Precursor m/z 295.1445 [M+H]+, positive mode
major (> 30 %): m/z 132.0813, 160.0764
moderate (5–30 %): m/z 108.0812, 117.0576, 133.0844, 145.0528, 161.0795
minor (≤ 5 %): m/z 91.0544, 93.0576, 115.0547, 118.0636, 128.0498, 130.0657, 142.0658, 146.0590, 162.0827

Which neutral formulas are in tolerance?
C10H20ClFN6O (+0.4 ppm), C18H18N2O2 (+1.3 ppm), C15H22ClF3 (+3.4 ppm), C12H23ClN2O4 (+8.8 ppm); 25 CHNOPSFCl formulas within 10 ppm
Which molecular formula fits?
C18H18N2O2
Which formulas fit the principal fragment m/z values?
160.0764 C10H10NO+, 132.0813 C9H10N+, 117.0576 C8H7N+
Structure, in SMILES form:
CN(C(=O)C1CC(=O)N(C)c2ccccc21)c1ccccc1
Instrument:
Bruker timsTOF Pro 2
Which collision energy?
40 eV
CCS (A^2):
164.9
